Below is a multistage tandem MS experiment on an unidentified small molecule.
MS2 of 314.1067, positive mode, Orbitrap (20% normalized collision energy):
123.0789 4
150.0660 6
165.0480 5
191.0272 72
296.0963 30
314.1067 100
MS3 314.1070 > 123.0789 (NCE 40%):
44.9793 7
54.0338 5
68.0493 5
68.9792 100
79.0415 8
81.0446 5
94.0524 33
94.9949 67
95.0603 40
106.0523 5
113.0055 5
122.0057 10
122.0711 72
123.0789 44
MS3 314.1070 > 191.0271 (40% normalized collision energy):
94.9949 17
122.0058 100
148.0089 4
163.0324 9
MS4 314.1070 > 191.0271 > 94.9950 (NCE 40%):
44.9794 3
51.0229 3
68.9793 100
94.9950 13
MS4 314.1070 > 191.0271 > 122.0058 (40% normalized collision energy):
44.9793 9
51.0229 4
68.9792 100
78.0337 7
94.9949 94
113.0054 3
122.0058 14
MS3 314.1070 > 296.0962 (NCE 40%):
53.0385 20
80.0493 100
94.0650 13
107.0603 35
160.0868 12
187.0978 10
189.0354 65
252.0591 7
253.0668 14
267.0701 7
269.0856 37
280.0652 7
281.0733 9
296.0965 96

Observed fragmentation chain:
C15H16N5OS+ -(C9H7N2OS)-> C6H9N3+
C15H16N5OS+ -(C6H9N3)-> C9H7N2OS+
C15H16N5OS+ -(H2O)-> C15H14N5S+
1. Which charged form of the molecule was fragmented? [M+H]+
2. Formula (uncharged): C15H15N5OS
3. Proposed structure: Cc1cc(CNC(=O)c2cc(-c3cccs3)nn2C)ncn1
